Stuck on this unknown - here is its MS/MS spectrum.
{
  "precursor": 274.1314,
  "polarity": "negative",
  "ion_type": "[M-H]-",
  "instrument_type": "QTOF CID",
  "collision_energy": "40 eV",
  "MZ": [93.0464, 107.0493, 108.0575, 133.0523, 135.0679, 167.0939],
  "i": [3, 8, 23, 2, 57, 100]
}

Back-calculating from [M-H]-, 274.1314 + 1.0073 yields a neutral mass of 275.1387 Da.
Accurate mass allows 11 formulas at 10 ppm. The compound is C13H17N5O2 (+1.6 ppm, 8 rings plus double bonds).
Fragment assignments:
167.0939 C7H11N4O-, loss of C6H5NO
135.0679 C6H7N4-, loss of C7H9NO2
108.0575 C5H6N3-, loss of C8H10N2O2
93.0464 C5H5N2-, loss of C8H11N3O2
Compound: 4-[(3S,4S)-4-methoxy-1-(3-methyl-1H-pyrrole-2-carbonyl)pyrrolidin-3-yl]-1H-1,2,3-triazole. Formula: C13H17N5O2. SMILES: COC1CN(C(=O)c2[nH]ccc2C)CC1c1c[nH]nn1.
